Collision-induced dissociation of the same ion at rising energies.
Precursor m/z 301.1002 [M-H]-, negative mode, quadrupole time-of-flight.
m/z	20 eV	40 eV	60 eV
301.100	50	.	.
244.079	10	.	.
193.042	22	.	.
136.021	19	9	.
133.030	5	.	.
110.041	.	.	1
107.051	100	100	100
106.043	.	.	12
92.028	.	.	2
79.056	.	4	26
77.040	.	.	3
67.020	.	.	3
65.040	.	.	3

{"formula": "C16H15FN2O3", "smiles": "CNC(=O)c1cc(NC(=O)Cc2cccc(O)c2)ccc1F"}
